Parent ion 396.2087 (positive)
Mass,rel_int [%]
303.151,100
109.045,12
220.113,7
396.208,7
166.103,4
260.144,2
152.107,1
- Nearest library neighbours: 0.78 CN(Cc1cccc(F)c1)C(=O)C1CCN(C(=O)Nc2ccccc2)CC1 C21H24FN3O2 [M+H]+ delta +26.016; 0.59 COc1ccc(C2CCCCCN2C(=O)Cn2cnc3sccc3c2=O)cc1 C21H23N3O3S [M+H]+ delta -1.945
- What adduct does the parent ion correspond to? [M+H]+
- Neutral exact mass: 395.2009
- From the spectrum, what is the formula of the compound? C23H26FN3O2
- Which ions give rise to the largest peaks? 303.151 C17H20FN2O2+; 220.113 C13H15FNO+; 109.045 C7H6F+
- Indicative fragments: 109.045 = fluorobenzyl
- What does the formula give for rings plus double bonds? 12
- Assigned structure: O=C(Nc1ccccc1)N1CCC(C(=O)N(Cc2ccc(F)cc2)C2CC2)CC1
- Which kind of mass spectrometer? Bruker timsTOF Pro 2
- Collision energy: 20 eV
- Collision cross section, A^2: 188.8
